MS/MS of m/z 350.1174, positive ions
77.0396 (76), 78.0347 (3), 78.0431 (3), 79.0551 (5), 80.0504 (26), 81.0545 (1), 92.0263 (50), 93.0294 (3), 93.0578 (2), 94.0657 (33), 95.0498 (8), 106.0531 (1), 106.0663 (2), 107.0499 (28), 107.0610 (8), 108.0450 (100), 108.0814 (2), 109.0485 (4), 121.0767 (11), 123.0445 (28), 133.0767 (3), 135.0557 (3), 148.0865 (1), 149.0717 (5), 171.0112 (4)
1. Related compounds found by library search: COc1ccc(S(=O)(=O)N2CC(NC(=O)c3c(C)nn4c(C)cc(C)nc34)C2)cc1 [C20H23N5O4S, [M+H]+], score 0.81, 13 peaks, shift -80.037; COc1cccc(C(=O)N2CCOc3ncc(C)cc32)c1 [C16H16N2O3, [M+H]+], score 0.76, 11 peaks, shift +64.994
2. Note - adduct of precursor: [M+H]+
3. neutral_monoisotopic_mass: 349.1096
4. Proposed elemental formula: C16H19N3O4S
5. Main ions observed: 108.0450 C6H6NO+, 107.0499 C7H7O+, 77.0396 C6H5+
6. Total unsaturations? 9
7. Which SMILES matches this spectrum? COc1ccc(S(=O)(=O)N2CC(NC(=O)c3cccn3C)C2)cc1
8. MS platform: Bruker timsTOF Pro 2
9. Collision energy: 60 eV
10. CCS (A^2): 179.3
